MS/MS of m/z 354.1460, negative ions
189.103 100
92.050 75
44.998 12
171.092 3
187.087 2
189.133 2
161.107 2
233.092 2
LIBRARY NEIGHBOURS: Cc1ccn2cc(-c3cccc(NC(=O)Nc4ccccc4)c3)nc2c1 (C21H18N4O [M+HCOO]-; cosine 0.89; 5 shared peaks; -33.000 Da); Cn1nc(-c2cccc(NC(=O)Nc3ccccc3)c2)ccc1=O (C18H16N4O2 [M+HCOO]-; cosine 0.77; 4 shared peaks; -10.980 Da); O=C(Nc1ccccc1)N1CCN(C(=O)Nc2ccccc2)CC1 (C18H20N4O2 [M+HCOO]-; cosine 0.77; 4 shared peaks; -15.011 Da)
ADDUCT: [M+HCOO]-
CANDIDATE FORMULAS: C18H19N3O2 (+0.2 ppm), C10H21ClFN7O (-0.7 ppm), C8H17F2N9O2 (+1.5 ppm), C13H20ClN7 (+3.0 ppm), C15H20FN3O3 (-3.5 ppm); 13 CHNOPSFCl formulas within 5 ppm
FORMULA: C18H19N3O2
FRAGMENTS: 189.103 C11H13N2O-; 92.050 C6H6N-
SMILES: Cc1ccc(NC(=O)Nc2ccccc2)cc1N1CCCC1=O
INSTRUMENT: Orbitrap ID-X
COLLISION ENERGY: NCE 60
